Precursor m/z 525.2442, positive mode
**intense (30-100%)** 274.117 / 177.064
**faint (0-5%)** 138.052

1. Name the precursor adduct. [2M+Na]+
2. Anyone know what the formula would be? C12H17N3O3
3. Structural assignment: CCn1ccc(CC(=O)N2CCCC2C(=O)O)n1
4. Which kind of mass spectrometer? Bruker timsTOF Pro 2
5. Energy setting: 40 eV
6. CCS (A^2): 212.0
